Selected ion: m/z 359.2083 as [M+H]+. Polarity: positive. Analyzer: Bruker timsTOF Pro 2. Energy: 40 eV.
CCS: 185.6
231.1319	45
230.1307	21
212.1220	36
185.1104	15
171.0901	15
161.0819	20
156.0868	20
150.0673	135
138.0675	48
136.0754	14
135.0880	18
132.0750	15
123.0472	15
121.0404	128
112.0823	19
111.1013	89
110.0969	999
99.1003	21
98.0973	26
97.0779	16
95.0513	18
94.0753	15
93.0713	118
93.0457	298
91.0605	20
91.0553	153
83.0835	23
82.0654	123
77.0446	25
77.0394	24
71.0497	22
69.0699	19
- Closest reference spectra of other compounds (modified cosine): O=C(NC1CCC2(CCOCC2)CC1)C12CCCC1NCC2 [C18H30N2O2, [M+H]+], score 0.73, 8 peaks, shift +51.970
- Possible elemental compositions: C10H28FN8O3P (+1.2 ppm), C19H26N4O3 (+1.5 ppm), C12H31FN6OS2 (+7.1 ppm); 45 CHNOPSFCl formulas within 10 ppm
- Assigned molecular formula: C19H26N4O3
- Looking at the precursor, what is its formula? C19H27N4O3+
- Assign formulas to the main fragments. 150.0673 C7H8N3O+; 121.0404 C6H5N2O+; 110.0969 C7H12N+; 93.0457 C5H5N2+; 91.0553 C7H7+
- Suggested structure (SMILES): Cc1cnc(C(=O)N2CCC(NC(=O)CC3(O)CCC3)C23CCC3)cn1
